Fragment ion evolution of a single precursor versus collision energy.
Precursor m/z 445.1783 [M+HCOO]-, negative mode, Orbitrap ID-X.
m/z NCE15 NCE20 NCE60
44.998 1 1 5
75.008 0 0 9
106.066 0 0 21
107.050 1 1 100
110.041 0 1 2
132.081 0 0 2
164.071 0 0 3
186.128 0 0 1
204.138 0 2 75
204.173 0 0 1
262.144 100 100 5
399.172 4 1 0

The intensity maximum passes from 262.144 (C15H20NO3-) at low energy to 107.050 (C7H7O-) at high energy.
Question: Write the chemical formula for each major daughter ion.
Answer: 262.144 C15H20NO3-, 204.138 C13H18NO-, 107.050 C7H7O-, 106.066 C7H8N-
Question: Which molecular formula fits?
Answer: C22H25FN2O4
Question: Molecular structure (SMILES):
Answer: Cc1cccc(OCC(=O)NC2CCCC(OC(=O)Nc3ccc(F)cc3)C2)c1
